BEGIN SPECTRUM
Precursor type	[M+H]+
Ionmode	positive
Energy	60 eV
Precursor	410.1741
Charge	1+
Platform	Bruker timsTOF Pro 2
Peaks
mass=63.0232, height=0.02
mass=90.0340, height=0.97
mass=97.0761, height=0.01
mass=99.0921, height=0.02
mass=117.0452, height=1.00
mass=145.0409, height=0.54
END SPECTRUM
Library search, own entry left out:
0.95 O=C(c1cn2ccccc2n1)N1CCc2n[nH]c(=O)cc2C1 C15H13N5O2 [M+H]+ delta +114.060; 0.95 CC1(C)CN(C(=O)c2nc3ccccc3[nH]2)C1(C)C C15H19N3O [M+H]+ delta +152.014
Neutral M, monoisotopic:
409.1663
Candidate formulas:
C18H29ClFNO6 (+0.2 ppm), C16H31ClF3NO3S (+0.7 ppm), C20H20FN7O2 (+1.4 ppm), C16H28FN3O6S (-3.6 ppm), C18H30Cl2FN3O2 (-7.5 ppm); 123 CHNOPSFCl formulas within 10 ppm
Chemical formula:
C20H20FN7O2
Precursor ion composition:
C20H21FN7O2+
Which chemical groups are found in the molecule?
amide; tertiary amine; benzene ring; piperazine; aryl fluoride
Which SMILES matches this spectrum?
C(=O)(c1cccc(-n2cnnn2)c1)N1CCN(CC(=O)Nc2cccc(F)c2)CC1
